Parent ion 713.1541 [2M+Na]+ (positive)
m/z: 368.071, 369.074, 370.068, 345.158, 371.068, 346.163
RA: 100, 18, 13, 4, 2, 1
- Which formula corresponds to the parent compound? C13H19N3O4S2
- Which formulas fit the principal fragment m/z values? 368.071 C13H19N3NaO4S2+
- Instrument: Bruker timsTOF Pro 2
- CE: 40 eV
- CCS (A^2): 255.3
